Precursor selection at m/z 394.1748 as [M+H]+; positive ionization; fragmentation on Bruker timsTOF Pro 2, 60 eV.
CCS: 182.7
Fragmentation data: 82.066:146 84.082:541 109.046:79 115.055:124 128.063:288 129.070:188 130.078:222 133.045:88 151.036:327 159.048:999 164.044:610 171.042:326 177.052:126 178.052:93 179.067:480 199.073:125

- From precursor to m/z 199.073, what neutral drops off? C9H13N3O2
- Provide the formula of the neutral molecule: C20H22F3N3O2
- DBE: 10
- Contained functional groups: amide; benzene ring; pyrrolidine; trifluoromethyl
- Suggested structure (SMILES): C1(c2cccc(C(F)(F)F)c2)(c2noc(C3(C)CCN(C(C)=O)C3)n2)CCC1
